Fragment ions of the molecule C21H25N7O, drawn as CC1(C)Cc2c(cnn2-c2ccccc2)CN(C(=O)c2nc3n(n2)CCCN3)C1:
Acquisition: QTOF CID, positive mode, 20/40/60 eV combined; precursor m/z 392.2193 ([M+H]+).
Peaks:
mz,intensity,formula
117.0632,53,
127.0553,42,
144.0817,205,
151.0624,106,C6H7N4O+
154.0661,94,C11H8N+
156.0693,145,C10H8N2+
171.0928,742,C11H11N2+
392.2216,999,C21H26N7O+
CCS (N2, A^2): 196.5
